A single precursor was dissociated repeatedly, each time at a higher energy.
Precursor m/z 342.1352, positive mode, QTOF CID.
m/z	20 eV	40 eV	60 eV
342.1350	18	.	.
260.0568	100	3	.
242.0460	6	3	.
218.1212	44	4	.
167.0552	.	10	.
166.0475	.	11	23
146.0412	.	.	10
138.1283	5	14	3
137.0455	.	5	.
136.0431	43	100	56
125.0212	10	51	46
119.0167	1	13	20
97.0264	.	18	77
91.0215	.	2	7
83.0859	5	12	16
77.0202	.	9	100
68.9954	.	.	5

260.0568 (C8H13F3NO3S+) rules the low-energy spectrum, and 77.0202 (C3H3F2+) rules the high-energy one.
1. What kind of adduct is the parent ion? [M+H]+
2. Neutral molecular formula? C14H22F3NO3S
3. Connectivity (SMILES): FC(F)(F)CCC(=O)N(C1CCCCC1)C1CCS(=O)(=O)C1
4. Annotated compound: N-cyclohexyl-N-(1,1-dioxo-1lambda6-thiolan-3-yl)-4,4,4-trifluorobutanamide
